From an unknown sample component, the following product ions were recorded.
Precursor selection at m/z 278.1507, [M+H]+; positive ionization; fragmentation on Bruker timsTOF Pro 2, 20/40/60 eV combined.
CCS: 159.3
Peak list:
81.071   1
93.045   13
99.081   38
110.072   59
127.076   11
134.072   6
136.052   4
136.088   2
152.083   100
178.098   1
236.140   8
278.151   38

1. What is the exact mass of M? 277.1426
2. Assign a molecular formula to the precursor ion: C14H20N3O3+
3. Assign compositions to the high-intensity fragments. 152.083 C7H10N3O+, 110.072 C5H8N3+, 99.081 C6H11O+
4. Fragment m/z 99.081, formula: C6H11O+
5. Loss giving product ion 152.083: C7H10O2
6. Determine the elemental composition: C14H19N3O3
7. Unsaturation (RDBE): 7
8. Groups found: amide, pyridine
9. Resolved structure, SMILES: C1CCOC(C)C1C(=O)Nc1ncccc1NC(C)=O
